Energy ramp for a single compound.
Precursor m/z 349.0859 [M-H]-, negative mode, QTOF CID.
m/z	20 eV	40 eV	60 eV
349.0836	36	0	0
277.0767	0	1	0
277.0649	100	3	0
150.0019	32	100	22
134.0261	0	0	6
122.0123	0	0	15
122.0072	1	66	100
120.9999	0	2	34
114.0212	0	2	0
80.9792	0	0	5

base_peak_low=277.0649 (C13H13N2O3S-); base_peak_high=122.0072 (C6H4NS-)
{"fragments": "277.0649 C13H13N2O3S-; 150.0019 C7H4NOS-; 122.0072 C6H4NS-; 120.9999 C6H3NS-", "formula": "C16H18N2O5S", "smiles": "O=C(O)CCN(CC1CCCO1)C(=O)c1ncoc1-c1cccs1"}
